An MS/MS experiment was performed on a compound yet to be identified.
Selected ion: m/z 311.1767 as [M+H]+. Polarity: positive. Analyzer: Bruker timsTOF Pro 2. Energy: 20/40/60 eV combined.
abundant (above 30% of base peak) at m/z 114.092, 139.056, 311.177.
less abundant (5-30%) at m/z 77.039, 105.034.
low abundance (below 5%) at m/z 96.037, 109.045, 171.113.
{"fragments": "139.056 C8H8FO+; 114.092 C6H12NO+; 105.034 C7H5O+; 96.037 C6H5F+; 77.039 C6H5+", "formula": "C16H23FN2O3", "rdbe": "6", "smiles": "COc1ccc(CN(C)C(=O)CN2CCOCC2C)cc1F"}
